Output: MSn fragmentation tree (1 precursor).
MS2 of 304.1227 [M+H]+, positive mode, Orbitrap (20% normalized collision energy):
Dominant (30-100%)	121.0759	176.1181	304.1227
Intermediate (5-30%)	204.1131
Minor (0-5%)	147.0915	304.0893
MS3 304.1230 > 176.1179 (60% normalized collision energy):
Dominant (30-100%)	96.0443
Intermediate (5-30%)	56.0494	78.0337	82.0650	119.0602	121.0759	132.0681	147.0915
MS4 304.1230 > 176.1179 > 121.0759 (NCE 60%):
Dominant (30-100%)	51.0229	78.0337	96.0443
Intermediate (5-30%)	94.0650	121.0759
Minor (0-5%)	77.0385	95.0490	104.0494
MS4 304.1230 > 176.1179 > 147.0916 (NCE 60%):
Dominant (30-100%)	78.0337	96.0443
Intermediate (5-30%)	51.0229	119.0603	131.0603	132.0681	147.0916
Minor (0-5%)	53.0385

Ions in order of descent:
C14H18N5OS+ -(C4H4N2OS)-> C10H14N3+ -(C3H5N)-> C7H9N2+
C14H18N5OS+ -(C4H4N2OS)-> C10H14N3+ -(CH3N)-> C9H11N2+
What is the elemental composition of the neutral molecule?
C14H17N5OS
SMILES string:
O=C(CN1CCN(c2ccccn2)CC1)Nc1nccs1
Name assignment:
1-Pyrazineacetamide, hexahydro-4-(2-pyridinyl)-N-(2-thiazolyl)-
